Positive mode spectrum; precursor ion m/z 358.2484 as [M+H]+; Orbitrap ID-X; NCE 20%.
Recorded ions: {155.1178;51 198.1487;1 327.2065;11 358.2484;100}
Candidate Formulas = C18H35ClF3N (+0.3 ppm), C21H31N3O2 (-1.4 ppm), C13H33ClFN7O (-2.2 ppm), C14H28FN9O (+2.9 ppm), C14H31N9S (-3.3 ppm); 11 CHNOPSFCl formulas within 5 ppm
Formula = C21H31N3O2
Fragments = 327.2065 C20H27N2O2+, 155.1178 C8H15N2O+
Neutral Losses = CH5N (methylamine) to 327.2065
Rdbe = 8
Groups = amide; tertiary amine; benzene ring; piperidine
Smiles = CNC(=O)C1CCN(CC(=O)N2CCC(Cc3ccccc3)CC2)CC1
